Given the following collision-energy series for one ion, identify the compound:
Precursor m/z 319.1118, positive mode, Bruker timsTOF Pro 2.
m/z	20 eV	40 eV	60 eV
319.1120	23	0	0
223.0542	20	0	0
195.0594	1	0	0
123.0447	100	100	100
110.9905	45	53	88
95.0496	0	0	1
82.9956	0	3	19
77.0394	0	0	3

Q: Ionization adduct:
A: [M+H]+
Q: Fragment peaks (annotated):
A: 223.0542 C10H11N2O2S+, 123.0447 C7H7O2+, 110.9905 C5H3OS+, 82.9956 C4H3S+
Q: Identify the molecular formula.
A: C16H18N2O3S
Q: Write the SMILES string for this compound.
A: Cc1cc(C)c(C(=O)N2CCN(C(=O)c3ccsc3)CC2)o1
